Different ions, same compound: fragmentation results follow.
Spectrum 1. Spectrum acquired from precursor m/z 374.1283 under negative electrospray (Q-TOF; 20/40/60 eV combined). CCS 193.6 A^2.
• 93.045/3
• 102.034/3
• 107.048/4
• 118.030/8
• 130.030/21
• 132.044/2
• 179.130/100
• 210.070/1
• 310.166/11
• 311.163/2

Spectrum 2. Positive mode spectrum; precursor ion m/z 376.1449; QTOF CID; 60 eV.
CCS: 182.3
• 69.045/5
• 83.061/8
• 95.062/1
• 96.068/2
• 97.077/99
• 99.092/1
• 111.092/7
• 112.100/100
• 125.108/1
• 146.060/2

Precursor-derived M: 375.1356 from 374.1283 as [M-H]-, 375.1376 from 376.1449 as [M+H]+.
- Identify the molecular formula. C17H21N5O3S
- Major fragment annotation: from the [M+H]+ precursor, 112.100 C6H12N2+, 111.092 C6H11N2+, 97.077 C5H9N2+, 83.061 C4H7N2+, 69.045 C3H5N2+
- Report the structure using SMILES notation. CCN1CCN(S(=O)(=O)Cc2noc3ccccc23)CC1c1ncc[nH]1
